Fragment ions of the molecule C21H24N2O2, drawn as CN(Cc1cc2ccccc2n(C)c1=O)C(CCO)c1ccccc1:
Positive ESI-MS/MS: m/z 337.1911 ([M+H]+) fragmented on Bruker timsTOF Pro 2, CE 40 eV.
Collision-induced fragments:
|MZ|INTENSITY|label|
|:---|:---|:---|
|172.076|1.00|C11H10NO+|
|144.081|0.16|C10H10N+|
|117.071|0.06|C9H9+|
|105.070|0.23|C8H9+|
|91.055|0.27|C7H7+|
